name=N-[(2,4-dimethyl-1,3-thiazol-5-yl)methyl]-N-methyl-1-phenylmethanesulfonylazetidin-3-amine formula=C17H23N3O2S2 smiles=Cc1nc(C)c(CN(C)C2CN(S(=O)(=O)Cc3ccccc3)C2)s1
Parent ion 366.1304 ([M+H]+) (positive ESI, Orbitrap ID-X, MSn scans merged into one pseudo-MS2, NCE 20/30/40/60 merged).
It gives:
Large (30-100%): 126.0370 [C6H8NS+] 85.0105 44.9794 | Medium (5-30%): 91.0540 [C7H7+] 58.9950 41.0386 [C3H5+] | Small (0-5%): 241.1007 [C11H17N2O2S+] 114.0369 [C5H8NS+]
